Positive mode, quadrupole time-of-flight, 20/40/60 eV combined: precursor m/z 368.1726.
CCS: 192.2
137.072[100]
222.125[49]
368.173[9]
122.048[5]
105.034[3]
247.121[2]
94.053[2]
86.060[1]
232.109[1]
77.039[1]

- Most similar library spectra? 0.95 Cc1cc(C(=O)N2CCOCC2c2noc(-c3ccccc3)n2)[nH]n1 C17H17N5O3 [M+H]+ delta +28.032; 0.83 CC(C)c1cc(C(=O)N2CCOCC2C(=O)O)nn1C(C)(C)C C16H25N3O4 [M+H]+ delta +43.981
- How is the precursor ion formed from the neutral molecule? [M+H]+
- Candidate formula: C19H21N5O3
- What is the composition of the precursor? C19H22N5O3+
- functional_groups: amide; benzene ring; morpholine; pyrazole
- Tentative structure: CC(C)c1cc(C(=O)N2CCOCC2c2noc(-c3ccccc3)n2)n[nH]1
- What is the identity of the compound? 3-(5-phenyl-1,2,4-oxadiazol-3-yl)-4-[5-(propan-2-yl)-1H-pyrazole-3-carbonyl]morpholine
